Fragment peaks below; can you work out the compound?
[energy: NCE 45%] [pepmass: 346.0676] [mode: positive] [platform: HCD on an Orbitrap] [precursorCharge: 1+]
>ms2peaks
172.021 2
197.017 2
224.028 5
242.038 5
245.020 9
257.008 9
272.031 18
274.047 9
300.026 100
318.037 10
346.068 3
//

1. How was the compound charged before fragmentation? [M+H]+
2. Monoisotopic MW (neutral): 345.0606
3. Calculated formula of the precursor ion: C16H16N3O2S2+
4. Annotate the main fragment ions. 318.037 C14H12N3O2S2+; 300.026 C14H10N3OS2+; 274.047 C13H12N3S2+; 272.031 C13H10N3S2+; 242.038 C12H8N3OS+; 224.028 C12H6N3S+
5. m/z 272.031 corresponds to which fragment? C13H10N3S2+
6. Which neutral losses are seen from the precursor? C2H4 (ethylene) to 318.037, C2H6O (ethanol) to 300.026, C3H6O2 (C3H6O2 (methyl acetate or propionic acid)) to 272.031
7. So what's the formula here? C16H15N3O2S2
8. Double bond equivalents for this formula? 11
9. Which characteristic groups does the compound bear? ester; aniline nitrogen; thioether; benzene ring; thiophene; pyrimidine
10. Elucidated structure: CCOC(=O)c1sc2nc(SC)nc(-c3ccccc3)c2c1N
